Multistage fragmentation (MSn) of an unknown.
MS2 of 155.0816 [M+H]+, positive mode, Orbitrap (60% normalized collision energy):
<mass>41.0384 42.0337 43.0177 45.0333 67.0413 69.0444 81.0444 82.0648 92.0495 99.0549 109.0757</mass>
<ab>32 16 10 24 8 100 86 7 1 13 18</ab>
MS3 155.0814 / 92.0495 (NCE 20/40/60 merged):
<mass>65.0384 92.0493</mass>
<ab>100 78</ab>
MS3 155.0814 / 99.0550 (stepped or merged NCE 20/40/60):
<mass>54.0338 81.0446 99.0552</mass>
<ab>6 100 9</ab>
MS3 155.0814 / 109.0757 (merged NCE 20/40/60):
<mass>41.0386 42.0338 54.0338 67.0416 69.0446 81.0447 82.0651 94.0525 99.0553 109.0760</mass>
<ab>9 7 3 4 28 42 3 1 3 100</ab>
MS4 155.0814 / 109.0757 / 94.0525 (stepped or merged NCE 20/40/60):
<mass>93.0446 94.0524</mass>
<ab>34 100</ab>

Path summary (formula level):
C7H11N2O2+, minus CH5NO2 gives C6H6N+
C7H11N2O2+, minus C3H4O gives C4H7N2O+
C7H11N2O2+, minus CH2O2 gives C6H9N2+, minus CH3 gives C5H6N2+
Molecular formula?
C7H10N2O2
Record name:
2-(1H-pyrazol-1-yl)butanoic acid
Translate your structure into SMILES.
CCC(C(=O)O)n1cccn1
